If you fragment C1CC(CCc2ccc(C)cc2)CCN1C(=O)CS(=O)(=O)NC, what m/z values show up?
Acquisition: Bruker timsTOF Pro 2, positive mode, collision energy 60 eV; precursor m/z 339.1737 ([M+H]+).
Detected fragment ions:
LARGE [>30%]: 105.0701 [C8H9+]
MEDIUM [5-30%]: 77.0387 [C6H5+] 79.0541 [C6H7+] 91.0543 [C7H7+] 103.0546 [C8H7+] 119.0858 [C9H11+] 131.0857 [C10H11+] 145.1012 [C11H13+]
SMALL [<5%]: 70.0652 [C4H8N+] 116.0622 [C9H8+] 117.0694 [C9H9+] 129.0697 [C10H9+] 130.0768 [C10H10+] 143.0854 [C11H11+] 216.1752 [C15H22N+]
CCS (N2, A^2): 186.7
